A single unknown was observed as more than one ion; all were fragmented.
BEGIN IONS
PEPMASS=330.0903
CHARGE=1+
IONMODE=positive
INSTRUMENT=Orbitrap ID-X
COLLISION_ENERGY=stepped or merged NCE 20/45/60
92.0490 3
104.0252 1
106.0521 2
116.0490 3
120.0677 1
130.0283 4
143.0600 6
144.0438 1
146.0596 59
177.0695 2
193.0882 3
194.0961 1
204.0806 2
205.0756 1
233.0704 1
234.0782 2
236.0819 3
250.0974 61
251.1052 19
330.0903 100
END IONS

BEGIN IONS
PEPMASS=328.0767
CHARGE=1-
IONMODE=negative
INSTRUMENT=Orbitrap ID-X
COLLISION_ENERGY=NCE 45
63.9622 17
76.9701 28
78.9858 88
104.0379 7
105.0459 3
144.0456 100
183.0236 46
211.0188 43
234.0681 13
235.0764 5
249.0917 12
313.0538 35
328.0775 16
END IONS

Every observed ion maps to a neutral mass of 329.0830 from 330.0903 as [M+H]+; 329.0840 from 328.0767 as [M-H]-.
{"formula": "C16H15N3O3S", "fragments": "from the [M+H]+ precursor, 251.1052 C15H13N3O+, 250.0974 C15H12N3O+, 143.0600 C9H7N2+", "smiles": "Cc1nn(-c2ccc(NS(C)(=O)=O)cc2)c(=O)c2ccccc12", "name": "N-[4-(4-methyl-1-oxophthalazin-2(1H)-yl)phenyl]methanesulfonamide"}
